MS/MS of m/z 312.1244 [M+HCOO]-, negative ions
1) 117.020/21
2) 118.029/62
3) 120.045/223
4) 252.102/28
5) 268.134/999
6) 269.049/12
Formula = C14H18FNO3
Fragments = 268.134 C14H19FNO3-
Neutral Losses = CO2 (carbon dioxide) to 268.134
Rdbe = 6
Smiles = C(CCOc1ccc(F)cc1)N1CCCC1C(=O)O
Instrument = Bruker timsTOF Pro 2
Collision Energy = stepped 20/40/60 eV
Ccs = 267.4
